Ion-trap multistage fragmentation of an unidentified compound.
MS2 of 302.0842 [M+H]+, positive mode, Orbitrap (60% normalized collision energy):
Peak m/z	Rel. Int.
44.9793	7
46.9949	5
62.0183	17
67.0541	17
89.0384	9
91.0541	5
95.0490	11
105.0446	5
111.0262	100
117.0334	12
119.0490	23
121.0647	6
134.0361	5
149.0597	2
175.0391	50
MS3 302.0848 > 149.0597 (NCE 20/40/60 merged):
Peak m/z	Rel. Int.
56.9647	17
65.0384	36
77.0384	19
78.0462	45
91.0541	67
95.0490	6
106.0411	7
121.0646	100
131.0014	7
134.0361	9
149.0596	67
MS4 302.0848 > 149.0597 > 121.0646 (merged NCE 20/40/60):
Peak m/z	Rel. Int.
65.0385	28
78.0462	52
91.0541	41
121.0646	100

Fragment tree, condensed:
C16H16NO3S+ -(C7H7NOS)-> C9H9O2+ -(CO)-> C8H9O+
Q: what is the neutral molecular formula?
C16H15NO3S
Proposed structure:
c1c(C(=O)NCCc2ccsc2)oc2c(OC)cccc12
